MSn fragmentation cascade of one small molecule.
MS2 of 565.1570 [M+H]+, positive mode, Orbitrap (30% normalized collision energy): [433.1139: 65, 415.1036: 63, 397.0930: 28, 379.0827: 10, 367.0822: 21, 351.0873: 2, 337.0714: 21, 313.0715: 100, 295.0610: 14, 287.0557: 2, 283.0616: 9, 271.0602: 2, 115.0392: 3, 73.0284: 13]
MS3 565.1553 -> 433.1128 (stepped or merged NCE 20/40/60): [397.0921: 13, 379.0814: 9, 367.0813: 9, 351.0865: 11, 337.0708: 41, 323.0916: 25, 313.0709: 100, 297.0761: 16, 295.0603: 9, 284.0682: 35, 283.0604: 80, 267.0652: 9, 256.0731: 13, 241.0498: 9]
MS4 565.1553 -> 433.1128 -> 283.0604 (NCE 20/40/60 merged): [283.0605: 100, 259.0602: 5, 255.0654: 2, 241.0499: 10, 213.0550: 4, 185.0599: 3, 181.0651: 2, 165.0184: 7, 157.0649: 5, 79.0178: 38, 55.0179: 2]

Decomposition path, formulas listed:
C26H29O14+ -(C5H8O4)-> C21H21O10+ -(C5H10O5)-> C16H11O5+
Which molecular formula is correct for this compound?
C26H28O14
Suggested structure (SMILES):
O=c1c(-c2ccc(O)cc2)coc2c(C3OC(CO)C(O)C(OC4OCC(O)C(O)C4O)C3O)c(O)cc(O)c12
